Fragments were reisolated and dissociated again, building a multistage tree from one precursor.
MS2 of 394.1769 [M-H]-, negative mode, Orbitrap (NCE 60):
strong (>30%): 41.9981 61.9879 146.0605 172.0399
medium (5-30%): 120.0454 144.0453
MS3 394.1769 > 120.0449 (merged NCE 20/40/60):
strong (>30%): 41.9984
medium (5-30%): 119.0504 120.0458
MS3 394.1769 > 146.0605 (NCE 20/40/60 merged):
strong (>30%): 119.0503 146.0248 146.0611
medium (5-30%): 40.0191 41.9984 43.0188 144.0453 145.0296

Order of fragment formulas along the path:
C22H24N3O4- -(C15H18N2O3)-> C7H6NO-
C22H24N3O4- -(C13H16N2O3)-> C9H8NO-
Elemental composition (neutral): C22H25N3O4
SMILES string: O=C(NC1CCN(C(=O)c2ccoc2)CC1)C1CCCN1C(=O)c1ccccc1
